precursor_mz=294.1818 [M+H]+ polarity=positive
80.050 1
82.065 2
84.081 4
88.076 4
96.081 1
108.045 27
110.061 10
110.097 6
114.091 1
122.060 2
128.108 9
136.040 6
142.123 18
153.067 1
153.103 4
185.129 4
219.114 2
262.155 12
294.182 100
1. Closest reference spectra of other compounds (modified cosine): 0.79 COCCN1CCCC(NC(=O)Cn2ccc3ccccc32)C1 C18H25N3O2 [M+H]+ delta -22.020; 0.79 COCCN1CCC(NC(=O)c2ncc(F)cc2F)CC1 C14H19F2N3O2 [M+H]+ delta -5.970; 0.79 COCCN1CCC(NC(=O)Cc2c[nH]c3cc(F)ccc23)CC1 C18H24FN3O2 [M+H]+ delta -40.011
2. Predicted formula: C15H23N3O3
3. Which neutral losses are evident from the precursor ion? CH4O (methanol) to 262.155
4. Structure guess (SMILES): COCCN1CCCC1CNC(=O)c1cccc(=O)n1C
5. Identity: N-{[1-(2-methoxyethyl)pyrrolidin-2-yl]methyl}-1-methyl-6-oxo-1,6-dihydropyridine-2-carboxamide
6. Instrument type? Bruker timsTOF Pro 2
7. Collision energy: 20/40/60 eV combined
8. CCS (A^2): 171.2
